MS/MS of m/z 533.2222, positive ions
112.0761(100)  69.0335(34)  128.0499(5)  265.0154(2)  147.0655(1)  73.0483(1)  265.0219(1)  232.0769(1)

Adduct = [2M+H]+
Neutral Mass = 266.1067
Formula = C13H15FN2O3
Groups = amide; lactam; phenol; benzene ring; aryl fluoride
Smiles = c1(O)c(F)cccc1NC(=O)C1CC(C)CC(=O)N1
Instrument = Bruker timsTOF Pro 2
Collision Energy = 60 eV
Ccs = 209.7
